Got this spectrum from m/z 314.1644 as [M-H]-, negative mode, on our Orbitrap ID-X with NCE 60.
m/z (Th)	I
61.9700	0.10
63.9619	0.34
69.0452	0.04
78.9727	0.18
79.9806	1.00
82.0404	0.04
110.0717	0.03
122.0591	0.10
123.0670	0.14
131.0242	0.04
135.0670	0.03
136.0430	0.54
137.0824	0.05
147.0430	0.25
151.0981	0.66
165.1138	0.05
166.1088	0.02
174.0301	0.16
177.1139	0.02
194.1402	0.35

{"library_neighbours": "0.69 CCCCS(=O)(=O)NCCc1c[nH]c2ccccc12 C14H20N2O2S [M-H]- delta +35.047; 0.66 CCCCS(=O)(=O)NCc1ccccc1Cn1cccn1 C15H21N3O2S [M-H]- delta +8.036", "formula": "C13H25N5O2S", "fragments": "194.1402 C9H16N5-; 151.0981 C7H11N4-; 136.0430 C4H10NO2S-; 123.0670 C5H7N4-; 79.9806 H2NO2S-; 78.9727 HNO2S-; 63.9619 O2S-; 61.9700 NOS-", "smiles": "CCCCS(=O)(=O)NCCNc1cc(NCC)nc(C)n1"}
